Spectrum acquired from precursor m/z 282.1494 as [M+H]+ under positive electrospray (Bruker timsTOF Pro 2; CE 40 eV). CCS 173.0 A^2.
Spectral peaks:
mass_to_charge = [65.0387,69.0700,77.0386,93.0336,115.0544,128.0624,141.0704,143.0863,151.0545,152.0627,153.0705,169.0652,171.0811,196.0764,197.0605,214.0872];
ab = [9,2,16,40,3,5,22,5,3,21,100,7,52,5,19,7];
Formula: C18H19NO2
Smiles: O=C(NC1CCCC1)c1cccc(Oc2ccccc2)c1
Name: N-cyclopentyl-3-phenoxybenzamide
